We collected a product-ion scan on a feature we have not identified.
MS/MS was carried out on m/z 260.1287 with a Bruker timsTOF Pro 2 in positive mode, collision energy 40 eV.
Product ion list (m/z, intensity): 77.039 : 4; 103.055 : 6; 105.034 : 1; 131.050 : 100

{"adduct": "[M+H]+", "neutral_mass": "259.1208", "precursor_ion": "C15H18NO3+", "fragments": "131.050 C9H7O+, 103.055 C8H7+, 77.039 C6H5+", "diagnostic_ions": "77.039 = phenyl", "formula": "C15H17NO3", "rdbe": "8", "groups": "carboxylic acid; tertiary amine; benzene ring; piperidine; furan", "smiles": "O=C(O)C1CCCN(Cc2cc3ccccc3o2)C1"}
